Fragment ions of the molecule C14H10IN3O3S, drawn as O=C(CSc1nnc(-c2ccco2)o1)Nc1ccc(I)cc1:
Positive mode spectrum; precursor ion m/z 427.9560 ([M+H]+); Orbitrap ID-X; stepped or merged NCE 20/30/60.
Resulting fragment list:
large, > 30 %:
95.0125 149.0343
medium, 5–30 %:
65.0383 93.0206 93.0332 110.9896 132.0441 [C8H6NO+] 162.0244 167.0727 190.0194 209.0015 [C8H5N2O3S+] 242.9413 427.9559 [C14H11IN3O3S+]
small, ≤ 5 %:
105.0570 [C7H7N+] 205.0303 [C9H7N3OS+] 409.9461 [C14H9IN3O2S+]
